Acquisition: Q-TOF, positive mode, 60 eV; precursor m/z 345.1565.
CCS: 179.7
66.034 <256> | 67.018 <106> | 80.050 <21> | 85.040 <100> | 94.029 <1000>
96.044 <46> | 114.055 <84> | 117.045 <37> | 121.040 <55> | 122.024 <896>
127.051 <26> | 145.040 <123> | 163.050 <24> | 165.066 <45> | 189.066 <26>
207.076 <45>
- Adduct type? [M+H]+
- Exact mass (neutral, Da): 344.1485
- What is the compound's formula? C17H20N4O4
- State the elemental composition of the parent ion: C17H21N4O4+
- Main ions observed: 122.024 C6H4NO2+, 94.029 C5H4NO+, 66.034 C4H4N+
- Note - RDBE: 10
- Candidate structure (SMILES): Cc1nnc(C2CN(C(=O)c3ccnc(OC4CCC4)c3)CCO2)o1
